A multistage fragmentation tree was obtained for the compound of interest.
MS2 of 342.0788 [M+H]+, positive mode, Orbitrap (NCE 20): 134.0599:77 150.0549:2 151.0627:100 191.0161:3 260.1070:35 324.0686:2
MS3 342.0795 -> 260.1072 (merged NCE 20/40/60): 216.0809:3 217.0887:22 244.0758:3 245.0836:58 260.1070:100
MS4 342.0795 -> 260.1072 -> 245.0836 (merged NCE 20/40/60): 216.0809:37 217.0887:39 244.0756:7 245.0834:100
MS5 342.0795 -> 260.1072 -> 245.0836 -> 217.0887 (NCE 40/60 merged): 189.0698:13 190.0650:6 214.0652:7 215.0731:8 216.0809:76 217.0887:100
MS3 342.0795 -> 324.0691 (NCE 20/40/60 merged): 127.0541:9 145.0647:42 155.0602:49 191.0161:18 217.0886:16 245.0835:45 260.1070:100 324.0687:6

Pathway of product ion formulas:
C18H16NO4S+ -(H2O)-> C18H14NO3S+
FORMULA: C18H15NO4S
SMILES: CN(c1ccccc1C(=O)O)S(=O)(=O)c1cccc2ccccc12
NAME: 2-[methyl(1-naphthylsulfonyl)amino]benzoic acid
